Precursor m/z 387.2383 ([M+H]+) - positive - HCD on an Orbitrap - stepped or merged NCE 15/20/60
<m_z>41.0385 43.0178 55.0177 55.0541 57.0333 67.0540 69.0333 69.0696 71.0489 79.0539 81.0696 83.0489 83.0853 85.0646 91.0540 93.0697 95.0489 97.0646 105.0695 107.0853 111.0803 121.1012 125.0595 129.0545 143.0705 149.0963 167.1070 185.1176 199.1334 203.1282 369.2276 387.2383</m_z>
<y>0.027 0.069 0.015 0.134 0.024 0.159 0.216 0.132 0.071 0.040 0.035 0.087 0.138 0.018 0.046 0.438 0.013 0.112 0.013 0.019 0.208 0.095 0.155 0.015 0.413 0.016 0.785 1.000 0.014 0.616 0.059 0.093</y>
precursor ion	C20H35O7+
fragments	203.1282 C10H19O4+, 185.1176 C10H17O3+, 167.1070 C10H15O2+
formula	C20H34O7
groups	carboxylic acid, ester, alcohol
smiles	CC(O)CC1CCC(C(C)C(=O)OC(C)CC2CCC(C(C)C(=O)O)O2)O1
